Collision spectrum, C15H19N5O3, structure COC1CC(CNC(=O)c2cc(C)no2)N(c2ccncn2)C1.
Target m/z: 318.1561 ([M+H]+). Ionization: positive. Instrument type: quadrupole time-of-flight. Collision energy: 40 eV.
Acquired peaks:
192.114;42.4 | 160.087;100.0 | 152.082;38.4 | 137.059;32.3 | 134.072;12.8 | 133.076;12.7
121.064;26.4 | 120.056;65.3 | 110.024;30.3 | 108.056;21.5 | 82.066;15.0 | 82.029;29.9
CCS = 177.9
